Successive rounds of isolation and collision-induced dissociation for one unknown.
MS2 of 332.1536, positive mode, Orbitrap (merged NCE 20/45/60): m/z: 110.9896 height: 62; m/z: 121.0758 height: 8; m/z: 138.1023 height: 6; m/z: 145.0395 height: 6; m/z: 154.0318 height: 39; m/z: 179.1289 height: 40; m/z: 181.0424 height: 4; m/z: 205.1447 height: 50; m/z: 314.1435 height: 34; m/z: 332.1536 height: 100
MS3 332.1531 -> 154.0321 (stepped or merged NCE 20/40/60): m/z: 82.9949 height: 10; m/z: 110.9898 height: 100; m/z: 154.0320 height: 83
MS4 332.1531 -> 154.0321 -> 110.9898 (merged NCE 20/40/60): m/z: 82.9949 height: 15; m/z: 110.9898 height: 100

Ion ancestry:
C16H22N5OS+ -(C9H14N4)-> C7H8NOS+ -(C2H5N)-> C5H3OS+
Q: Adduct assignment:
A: [M+H]+
Q: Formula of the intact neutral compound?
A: C16H21N5OS
Q: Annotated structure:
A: Cc1nc(NCCNC(=O)c2cccs2)cc(N2CCCC2)n1
